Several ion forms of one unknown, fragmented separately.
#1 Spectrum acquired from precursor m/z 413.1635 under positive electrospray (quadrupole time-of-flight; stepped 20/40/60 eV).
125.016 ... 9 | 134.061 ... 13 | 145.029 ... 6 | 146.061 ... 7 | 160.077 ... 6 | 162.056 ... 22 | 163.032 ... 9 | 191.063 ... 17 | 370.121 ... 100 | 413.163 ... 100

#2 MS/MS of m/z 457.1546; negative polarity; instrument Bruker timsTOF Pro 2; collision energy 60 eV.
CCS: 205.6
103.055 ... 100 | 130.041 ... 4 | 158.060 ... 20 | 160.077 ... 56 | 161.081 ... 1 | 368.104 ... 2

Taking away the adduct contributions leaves 412.1562 from 413.1635 as [M+H]+, 412.1564 from 457.1546 as [M+HCOO]-.
formula	C23H25ClN2O3
fragments	from the [M+HCOO]- precursor, 160.077 C10H10NO-, 158.060 C10H8NO-, 103.055 C8H7-
smiles	CN1CC(C(=O)NCC2(c3cccc(Cl)c3)CCOCC2)c2ccccc2C1=O
